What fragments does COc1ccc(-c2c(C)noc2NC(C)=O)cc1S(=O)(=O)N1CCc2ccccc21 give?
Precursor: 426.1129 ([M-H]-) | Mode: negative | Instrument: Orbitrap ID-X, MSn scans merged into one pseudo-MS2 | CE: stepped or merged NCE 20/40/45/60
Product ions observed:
+++, > 30 %: 107.0139,131.0376,135.0088,158.0610 [C10H8NO-],215.0821 [C12H11N2O2-],243.0771 [C13H11N2O3-]. ++, 5–30 %: 204.0299,426.1125 [C21H20N3O5S-].
